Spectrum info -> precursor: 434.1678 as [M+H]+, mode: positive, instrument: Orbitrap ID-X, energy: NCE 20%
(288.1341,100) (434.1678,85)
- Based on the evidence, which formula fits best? C22H22F3N3O3
- Structural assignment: Cn1c2c(c(=O)n(C)c1=O)C(c1ccc(C(F)(F)F)cc1)C1=C(CC(C)(C)CC1=O)N2
